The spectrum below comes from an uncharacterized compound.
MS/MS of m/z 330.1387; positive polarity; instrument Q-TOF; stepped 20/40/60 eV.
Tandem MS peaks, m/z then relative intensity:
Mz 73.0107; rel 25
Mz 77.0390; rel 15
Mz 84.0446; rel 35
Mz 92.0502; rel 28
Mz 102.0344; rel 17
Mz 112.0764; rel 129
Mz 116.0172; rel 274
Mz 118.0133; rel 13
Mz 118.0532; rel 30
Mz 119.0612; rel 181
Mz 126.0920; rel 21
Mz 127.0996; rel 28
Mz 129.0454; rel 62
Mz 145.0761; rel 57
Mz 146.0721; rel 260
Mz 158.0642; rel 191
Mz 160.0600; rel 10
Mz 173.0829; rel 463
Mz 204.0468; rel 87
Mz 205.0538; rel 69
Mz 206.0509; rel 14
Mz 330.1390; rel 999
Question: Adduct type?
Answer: [M+H]+
Question: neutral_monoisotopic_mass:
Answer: 329.1310
Question: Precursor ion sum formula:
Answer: C16H20N5OS+
Question: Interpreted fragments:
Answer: 173.0829 C9H9N4+, 158.0642 C7H12NOS+, 116.0172 C4H6NOS+
Question: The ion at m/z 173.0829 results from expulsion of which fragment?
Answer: C7H11NOS
Question: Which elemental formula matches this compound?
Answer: C16H19N5OS
Question: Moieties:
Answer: lactam, thioether, benzene ring, imidazole
Question: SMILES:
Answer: CC(C)N1CCC(Sc2nnc3n(C)c4ccccc4n23)C1=O
